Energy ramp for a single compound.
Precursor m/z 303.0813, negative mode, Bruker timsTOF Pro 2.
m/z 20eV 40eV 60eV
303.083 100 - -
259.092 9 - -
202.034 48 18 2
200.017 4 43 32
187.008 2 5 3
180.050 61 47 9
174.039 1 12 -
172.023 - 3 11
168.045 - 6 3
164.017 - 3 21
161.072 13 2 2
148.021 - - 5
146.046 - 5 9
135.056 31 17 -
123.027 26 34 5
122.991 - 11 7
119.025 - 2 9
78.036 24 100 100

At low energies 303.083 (C15H15N2O3S-) dominates the spectrum; 78.036 (C5H4N-) does so at high energies.
1. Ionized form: [M-H]-
2. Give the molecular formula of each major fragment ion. 180.050 C9H10NOS-; 164.017 C8H6NOS-; 161.072 C9H9N2O-; 135.056 C7H7N2O-; 123.027 C7H7S-; 78.036 C5H4N-
3. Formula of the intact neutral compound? C15H16N2O3S
4. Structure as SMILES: CC(Cc1ccsc1)N(C)C(=O)c1ccc(C(=O)O)nc1
